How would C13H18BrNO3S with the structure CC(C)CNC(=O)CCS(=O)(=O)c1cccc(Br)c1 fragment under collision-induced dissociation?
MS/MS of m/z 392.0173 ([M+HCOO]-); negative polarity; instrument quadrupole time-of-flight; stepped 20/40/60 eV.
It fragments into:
[
71.013 (26)
78.918 (234) (Br-)
118.981 (23) (C3H3O3S-)
154.949 (69) (C6H4Br-)
218.911 (1000) (C6H4BrO2S-)
226.020 (29)
226.024 (48)
346.012 (274) (C13H17BrNO3S-)
]
